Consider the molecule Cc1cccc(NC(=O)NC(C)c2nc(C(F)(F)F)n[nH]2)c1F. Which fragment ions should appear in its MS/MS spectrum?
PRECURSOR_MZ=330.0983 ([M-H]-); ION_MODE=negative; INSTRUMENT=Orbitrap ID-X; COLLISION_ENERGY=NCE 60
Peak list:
strong (>30%): 179.055
medium (5-30%): 41.014 136.013 162.029 163.037
weak (<5%): 163.024 195.026
